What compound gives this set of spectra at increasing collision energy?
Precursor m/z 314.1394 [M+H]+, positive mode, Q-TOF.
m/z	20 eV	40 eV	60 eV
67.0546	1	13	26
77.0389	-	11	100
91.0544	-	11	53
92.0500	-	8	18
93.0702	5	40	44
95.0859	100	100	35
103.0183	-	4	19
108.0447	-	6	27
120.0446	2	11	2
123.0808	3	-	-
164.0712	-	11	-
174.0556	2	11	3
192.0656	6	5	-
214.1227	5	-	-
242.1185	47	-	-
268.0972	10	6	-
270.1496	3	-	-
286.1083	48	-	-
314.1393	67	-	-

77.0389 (C6H5+) becomes the base peak at high energy, while 95.0859 (C7H11+) holds that role at low energy.
Q: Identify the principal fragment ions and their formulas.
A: 286.1083 C16H16NO4+; 268.0972 C16H14NO3+; 242.1185 C15H16NO2+; 174.0556 C10H8NO2+; 164.0712 C9H10NO2+; 120.0446 C7H6NO+; 108.0447 C6H6NO+; 103.0183 C7H3O+
Q: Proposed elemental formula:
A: C18H19NO4
Q: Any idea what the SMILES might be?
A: CCOC(=O)c1ccc(N2C(=O)C3CC=C(C)CC3C2=O)cc1
